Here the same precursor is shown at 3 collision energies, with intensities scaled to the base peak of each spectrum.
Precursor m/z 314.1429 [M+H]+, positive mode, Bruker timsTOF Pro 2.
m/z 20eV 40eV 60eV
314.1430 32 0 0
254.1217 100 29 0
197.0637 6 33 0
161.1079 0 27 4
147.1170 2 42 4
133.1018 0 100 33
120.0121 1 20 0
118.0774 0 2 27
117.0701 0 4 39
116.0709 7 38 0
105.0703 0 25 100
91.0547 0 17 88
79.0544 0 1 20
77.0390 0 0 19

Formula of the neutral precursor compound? C15H23NO4S. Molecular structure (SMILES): COCC(=O)NCCS(=O)(=O)c1ccc(C(C)(C)C)cc1.
